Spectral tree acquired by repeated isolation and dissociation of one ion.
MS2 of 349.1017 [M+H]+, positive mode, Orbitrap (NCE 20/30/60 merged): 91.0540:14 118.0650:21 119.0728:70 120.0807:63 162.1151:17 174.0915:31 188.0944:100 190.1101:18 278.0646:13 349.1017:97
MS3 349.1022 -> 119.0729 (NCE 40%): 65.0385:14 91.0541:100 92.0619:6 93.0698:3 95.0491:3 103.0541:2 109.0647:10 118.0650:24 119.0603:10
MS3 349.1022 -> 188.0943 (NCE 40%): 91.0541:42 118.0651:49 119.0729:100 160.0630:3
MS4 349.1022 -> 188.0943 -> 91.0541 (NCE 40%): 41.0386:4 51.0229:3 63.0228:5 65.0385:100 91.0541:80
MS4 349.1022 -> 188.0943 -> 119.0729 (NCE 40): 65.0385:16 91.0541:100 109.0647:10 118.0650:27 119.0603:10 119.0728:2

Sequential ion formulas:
C17H18FN2O3S+ -(C9H9FNO3S)-> C8H9N+
C17H18FN2O3S+ -(C6H6FO2S)-> C11H12N2O+ -(C4H5N2O)-> C7H7+
C17H18FN2O3S+ -(C6H6FO2S)-> C11H12N2O+ -(C3H3NO)-> C8H9N+
Formula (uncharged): C17H17FN2O3S
Enter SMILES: Cc1ccc(N2CCC(NS(=O)(=O)c3cccc(F)c3)C2=O)cc1
Compound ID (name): 3-FLUORO-N-[1-(4-METHYLPHENYL)-2-OXOPYRROLIDIN-3-YL]BENZENE-1-SULFONAMIDE
